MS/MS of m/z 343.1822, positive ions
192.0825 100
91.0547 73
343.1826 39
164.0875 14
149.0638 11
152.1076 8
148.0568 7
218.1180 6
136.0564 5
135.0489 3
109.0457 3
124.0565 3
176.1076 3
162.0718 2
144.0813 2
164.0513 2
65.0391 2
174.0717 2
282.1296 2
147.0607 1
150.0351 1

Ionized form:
[M+H]+
What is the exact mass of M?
342.1744
Possible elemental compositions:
C14H29Cl2FN4 (-1.2 ppm), C20H23FN2O2 (+1.7 ppm), C19H28ClFO2 (-3.7 ppm), C20H26N2OS (-4.9 ppm), C17H27FN2O2S (-8.2 ppm); 45 CHNOPSFCl formulas within 10 ppm
Composition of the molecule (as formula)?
C20H23FN2O2
Propose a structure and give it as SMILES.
Cc1ccc(F)cc1NC(=O)CC1CN(Cc2ccccc2)CCO1
Which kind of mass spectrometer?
Bruker timsTOF Pro 2
Which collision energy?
stepped 20/40/60 eV
Collision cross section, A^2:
190.0
